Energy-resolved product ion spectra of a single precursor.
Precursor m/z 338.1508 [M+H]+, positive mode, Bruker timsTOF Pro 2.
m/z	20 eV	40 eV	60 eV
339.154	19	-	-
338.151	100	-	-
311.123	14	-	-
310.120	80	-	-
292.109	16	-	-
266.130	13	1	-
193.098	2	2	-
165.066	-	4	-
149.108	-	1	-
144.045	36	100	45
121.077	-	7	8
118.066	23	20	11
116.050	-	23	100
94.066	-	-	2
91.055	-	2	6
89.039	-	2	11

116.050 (C8H6N+) becomes the base peak at high energy, while 338.151 (C19H20N3O3+) holds that role at low energy.
Give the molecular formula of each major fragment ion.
310.120 C17H16N3O3+; 292.109 C17H14N3O2+; 266.130 C16H16N3O+; 144.045 C9H6NO+; 118.066 C8H8N+; 116.050 C8H6N+; 89.039 C7H5+
Molecular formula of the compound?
C19H19N3O3
Name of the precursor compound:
ethyl N-[4-(1H-indole-6-amido)phenyl]-N-methylcarbamate
Resolved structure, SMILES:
CCOC(=O)N(C)c1ccc(NC(=O)c2ccc3cc[nH]c3c2)cc1
